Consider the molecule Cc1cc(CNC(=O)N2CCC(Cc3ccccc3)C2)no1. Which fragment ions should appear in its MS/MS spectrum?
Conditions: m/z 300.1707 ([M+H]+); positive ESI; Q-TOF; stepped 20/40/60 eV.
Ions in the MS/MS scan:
|n|Peak m/z|rel. int.|
|:---|:---|:---|
|1|91.054|100|
|2|105.070|13|
|3|115.054|16|
|4|117.070|49|
|5|128.062|13|
|6|130.077|12|
|7|143.086|24|
|8|145.102|87|
|9|162.128|17|
|10|188.108|80|
|11|300.172|23|
